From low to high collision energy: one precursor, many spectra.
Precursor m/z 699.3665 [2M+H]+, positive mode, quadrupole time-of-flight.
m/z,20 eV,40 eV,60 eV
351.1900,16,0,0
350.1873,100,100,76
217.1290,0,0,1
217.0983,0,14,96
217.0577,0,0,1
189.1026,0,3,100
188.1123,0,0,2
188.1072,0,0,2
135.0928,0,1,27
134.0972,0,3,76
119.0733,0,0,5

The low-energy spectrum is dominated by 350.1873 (C21H24N3O2+), the high-energy spectrum by 189.1026 (C11H13N2O+).
1. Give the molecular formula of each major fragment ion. 350.1873 C21H24N3O2+; 217.0983 C12H13N2O2+; 189.1026 C11H13N2O+; 135.0928 C8H11N2+; 134.0972 C9H12N+
2. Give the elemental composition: C21H23N3O2
3. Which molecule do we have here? 1-(4-ethylphenyl)-4-(1,2,3,4-tetrahydro-1,5-naphthyridine-1-carbonyl)pyrrolidin-2-one
4. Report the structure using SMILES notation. CCc1ccc(N2CC(C(=O)N3CCCc4ncccc43)CC2=O)cc1
